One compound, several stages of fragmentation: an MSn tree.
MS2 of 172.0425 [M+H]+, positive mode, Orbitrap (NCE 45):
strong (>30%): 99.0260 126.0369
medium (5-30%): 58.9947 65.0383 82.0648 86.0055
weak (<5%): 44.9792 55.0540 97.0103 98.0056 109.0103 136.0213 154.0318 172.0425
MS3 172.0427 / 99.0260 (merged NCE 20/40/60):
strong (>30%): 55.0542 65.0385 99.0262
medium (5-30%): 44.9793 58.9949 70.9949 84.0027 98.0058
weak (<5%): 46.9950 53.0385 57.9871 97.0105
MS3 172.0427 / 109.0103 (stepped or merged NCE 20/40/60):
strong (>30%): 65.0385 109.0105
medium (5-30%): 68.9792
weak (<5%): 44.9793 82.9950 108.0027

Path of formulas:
C7H10NO2S+, minus CH5NO2 gives C6H5S+
Composition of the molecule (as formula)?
C7H9NO2S
Q: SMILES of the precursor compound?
CC(C)c1scnc1C(=O)O
